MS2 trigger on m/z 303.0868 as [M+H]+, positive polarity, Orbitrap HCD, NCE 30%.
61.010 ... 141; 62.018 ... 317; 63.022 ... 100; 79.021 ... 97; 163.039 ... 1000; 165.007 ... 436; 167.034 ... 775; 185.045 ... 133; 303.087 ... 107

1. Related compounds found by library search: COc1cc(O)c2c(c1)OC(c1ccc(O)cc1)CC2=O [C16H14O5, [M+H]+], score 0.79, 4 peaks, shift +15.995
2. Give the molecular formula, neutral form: C16H14O6
3. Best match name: Blumeatin
4. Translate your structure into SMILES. COc1cc(O)c2c(c1)OC(c1cc(O)cc(O)c1)CC2=O
5. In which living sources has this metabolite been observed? Vitex agnus-castus, Dodonaea viscosa
